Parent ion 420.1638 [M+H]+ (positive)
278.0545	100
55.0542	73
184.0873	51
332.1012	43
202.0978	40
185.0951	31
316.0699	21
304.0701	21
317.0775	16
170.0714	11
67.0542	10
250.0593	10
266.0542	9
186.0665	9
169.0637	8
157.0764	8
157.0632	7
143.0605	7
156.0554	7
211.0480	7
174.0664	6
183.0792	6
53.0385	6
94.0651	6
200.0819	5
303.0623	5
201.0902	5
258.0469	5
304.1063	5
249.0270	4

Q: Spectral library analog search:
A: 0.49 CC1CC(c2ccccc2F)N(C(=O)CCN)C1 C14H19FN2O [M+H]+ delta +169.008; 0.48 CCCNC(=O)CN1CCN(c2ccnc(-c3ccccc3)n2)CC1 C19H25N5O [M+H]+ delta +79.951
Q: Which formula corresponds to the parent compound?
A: C20H20F3N5O2
Q: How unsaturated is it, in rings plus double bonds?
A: 12
Q: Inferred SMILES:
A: CC(NCc1nc2ccc(Oc3cc(F)c(F)c(F)c3)nc2n1C1CCC1)C(N)=O
Q: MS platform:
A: Orbitrap ID-X
Q: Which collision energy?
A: NCE 60
